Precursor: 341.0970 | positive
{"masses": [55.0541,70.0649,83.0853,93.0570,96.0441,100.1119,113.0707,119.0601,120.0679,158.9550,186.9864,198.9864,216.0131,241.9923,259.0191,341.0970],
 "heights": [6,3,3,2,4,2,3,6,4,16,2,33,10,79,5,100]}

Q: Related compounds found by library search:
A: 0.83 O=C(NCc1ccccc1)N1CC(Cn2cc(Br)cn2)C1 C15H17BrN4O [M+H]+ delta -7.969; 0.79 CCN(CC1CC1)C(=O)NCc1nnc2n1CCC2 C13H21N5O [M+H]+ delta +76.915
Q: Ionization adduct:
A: [M+H]+
Q: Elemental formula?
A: C14H21BrN4O
Q: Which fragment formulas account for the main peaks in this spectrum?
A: 241.9923 C8H9BrN3O+; 198.9864 C7H8BrN2+; 158.9550 C4H4BrN2+
Q: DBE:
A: 6
Q: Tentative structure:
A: O=C(NC1CCCCC1)N1CC(Cn2cc(Br)cn2)C1
Q: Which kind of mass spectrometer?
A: Orbitrap ID-X
Q: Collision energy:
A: NCE 20/45/60 merged
